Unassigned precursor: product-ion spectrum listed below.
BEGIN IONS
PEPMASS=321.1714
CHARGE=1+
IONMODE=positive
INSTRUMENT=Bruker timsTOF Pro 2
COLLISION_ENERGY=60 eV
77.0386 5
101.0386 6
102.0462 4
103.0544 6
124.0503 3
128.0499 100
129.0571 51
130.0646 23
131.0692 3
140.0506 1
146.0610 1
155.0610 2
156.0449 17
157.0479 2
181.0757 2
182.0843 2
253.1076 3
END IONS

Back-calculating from [M+H]+, 321.1714 - 1.0073 yields a neutral mass of 320.1641 Da.
Candidate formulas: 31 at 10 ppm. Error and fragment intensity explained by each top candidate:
C19H20N4O +1.3 ppm, 97%
C16H21FN4O2 -2.3 ppm, 97%
C17H25N2O2P -3.9 ppm, 94%
C16H24N4OS -9.2 ppm, 95%
Coverage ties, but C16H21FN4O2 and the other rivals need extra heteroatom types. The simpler C19H20N4O is right (+1.3 ppm; RDBE 12).
Annotated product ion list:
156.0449 C10H6NO+, loss of C9H15N3
130.0646 C9H8N+, loss of C10H13N3O
129.0571 C9H7N+, loss of C10H14N3O
128.0499 C9H6N+, loss of C10H15N3O
77.0386 C6H5+, loss of C13H16N4O; phenyl
Which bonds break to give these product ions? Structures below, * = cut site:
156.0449 *C(=O)c1cncc2ccccc12
130.0646 *c1cncc2ccccc12
129.0571 *c1cncc2ccccc12
128.0499 *c1cncc2ccccc12
Conclusion: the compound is O=C(Nc1cnn(C2CCCC2)c1C)c1cncc2ccccc12, formula C19H20N4O.
